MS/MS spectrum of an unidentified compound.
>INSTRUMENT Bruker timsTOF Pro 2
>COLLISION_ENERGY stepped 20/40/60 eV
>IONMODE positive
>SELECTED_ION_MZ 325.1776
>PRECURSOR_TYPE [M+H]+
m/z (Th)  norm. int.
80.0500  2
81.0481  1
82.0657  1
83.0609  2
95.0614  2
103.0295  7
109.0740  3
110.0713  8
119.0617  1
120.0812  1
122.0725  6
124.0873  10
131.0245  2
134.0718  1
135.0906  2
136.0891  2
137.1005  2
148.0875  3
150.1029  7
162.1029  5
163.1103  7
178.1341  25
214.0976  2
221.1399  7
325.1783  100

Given [M+H]+, one obtains M = 325.1776 - 1.0073 = 324.1703 Da.
Searched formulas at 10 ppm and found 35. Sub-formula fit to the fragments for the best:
C17H20N6O +1.4 ppm, 93%
C14H21FN6O2 -2.1 ppm, 92%
C15H25N4O2P -3.7 ppm, 91%
C16H25ClN4O -4.2 ppm, 90%
C14H24N6OS -9.0 ppm, 94%
Tied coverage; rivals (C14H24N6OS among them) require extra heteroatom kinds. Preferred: C17H20N6O, +1.4 ppm, RDBE 11.
With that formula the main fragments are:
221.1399 C11H17N4O+, loss of C6H4N2
178.1341 C10H16N3+, loss of C7H5N3O
162.1029 C9H12N3+, loss of C8H9N3O
150.1029 C8H12N3+, loss of C9H9N3O
148.0875 C8H10N3+, loss of C9H11N3O
124.0873 C6H10N3+, loss of C11H11N3O
122.0725 C6H8N3+, loss of C11H13N3O
110.0713 C5H8N3+, loss of C12H13N3O
103.0295 C6H3N2+, loss of C11H18N4O
Substructures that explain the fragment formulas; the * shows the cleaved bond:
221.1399 *C(=O)NC1CCCN(c2cc(C)nn2C)C1
178.1341 *C1CCCN(c2cc(C)nn2C)C1
110.0713 *N(*)c1cc(C)nn1C
103.0295 *c1cc(C#N)ccn1
Conclusion: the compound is Cc1cc(N2CCCC(NC(=O)c3cc(C#N)ccn3)C2)n(C)n1, formula C17H20N6O.
